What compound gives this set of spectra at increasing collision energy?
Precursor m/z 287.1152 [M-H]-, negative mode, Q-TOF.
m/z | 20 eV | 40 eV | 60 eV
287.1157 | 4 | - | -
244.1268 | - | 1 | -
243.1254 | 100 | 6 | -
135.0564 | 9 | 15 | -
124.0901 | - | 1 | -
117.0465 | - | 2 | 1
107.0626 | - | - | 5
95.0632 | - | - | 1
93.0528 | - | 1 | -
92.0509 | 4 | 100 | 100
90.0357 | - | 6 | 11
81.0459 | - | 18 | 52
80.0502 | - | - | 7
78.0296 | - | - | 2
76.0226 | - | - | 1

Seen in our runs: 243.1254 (C13H15N4O-) tops the low-energy scan, 92.0509 (C6H6N-) tops the high-energy scan.
Fragments	243.1254 C13H15N4O-, 135.0564 C7H7N2O-, 92.0509 C6H6N-, 90.0357 C6H4N-, 81.0459 C4H5N2-
Formula	C14H16N4O3
Smiles	Cc1nc(C(=O)NC(C)c2cnn(C)c2)ccc1C(=O)O
